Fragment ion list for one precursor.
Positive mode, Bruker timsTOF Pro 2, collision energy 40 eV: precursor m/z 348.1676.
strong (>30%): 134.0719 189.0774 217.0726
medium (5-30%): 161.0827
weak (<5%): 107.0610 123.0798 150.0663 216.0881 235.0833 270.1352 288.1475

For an [M+H]+ ion, the uncharged species has mass 348.1676 - 1.0073 = 347.1603 Da.
Considering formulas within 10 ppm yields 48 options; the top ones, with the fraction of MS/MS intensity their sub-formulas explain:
C14H26N3O5P -2.0 ppm, 100%
C16H21N5O4 +2.8 ppm, 100%
C14H18FN9O -4.4 ppm, 100%
C15H25NO8 +6.6 ppm, 99%
While C16H21N5O4 and C14H26N3O5P explain an equal share of the peaks, the assignment goes to C16H21N5O4 (+2.8 ppm, RDBE 9).
Reading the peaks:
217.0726 C10H9N4O2+, loss of C6H13NO2
189.0774 C9H9N4O+, loss of C7H13NO3
161.0827 C8H9N4+, loss of C8H13NO4
134.0719 C7H8N3+, loss of C9H14N2O4
107.0610 C6H7N2+, loss of C10H15N3O4
Structural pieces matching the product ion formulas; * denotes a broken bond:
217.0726 *C(=O)c1cc(=O)n(-c2nc(C)cc(C)n2)[nH]1
189.0774 *c1cc(=O)n(-c2nc(C)cc(C)n2)[nH]1
107.0610 *c1nc(C)cc(C)n1
The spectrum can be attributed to methyl 2-{[1-(4,6-dimethylpyrimidin-2-yl)-5-oxo-2,5-dihydro-1H-pyrazol-3-yl]formamido}-3-methylbutanoate, C16H21N5O4, n1c(C)cc(C)nc1-n1[nH]c(C(=O)NC(C(=O)OC)C(C)C)cc1=O.
